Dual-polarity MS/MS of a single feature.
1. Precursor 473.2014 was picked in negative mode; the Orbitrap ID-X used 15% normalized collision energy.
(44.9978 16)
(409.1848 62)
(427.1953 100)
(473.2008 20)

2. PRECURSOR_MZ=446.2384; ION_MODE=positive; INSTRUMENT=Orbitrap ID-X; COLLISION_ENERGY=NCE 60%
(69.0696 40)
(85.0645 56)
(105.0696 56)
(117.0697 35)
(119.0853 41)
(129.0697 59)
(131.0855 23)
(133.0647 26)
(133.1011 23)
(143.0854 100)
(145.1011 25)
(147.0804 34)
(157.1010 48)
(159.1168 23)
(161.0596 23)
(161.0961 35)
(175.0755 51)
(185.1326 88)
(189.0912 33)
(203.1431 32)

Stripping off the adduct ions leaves 428.2032 from 473.2014 as [M+HCOO]-, 428.2046 from 446.2384 as [M+NH4]+.
1. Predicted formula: C21H32O9
2. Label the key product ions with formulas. from the [M+HCOO]- precursor, 427.1953 C21H31O9-; 409.1848 C21H29O8-; 44.9978 CHO2-
3. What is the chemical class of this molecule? Prenol lipids / Terpene lactones
4. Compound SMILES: C=C1C(=O)OC2CC(C)=C(C(C)CCCOC3OC(CO)C(O)C(O)C3O)C(O)C12
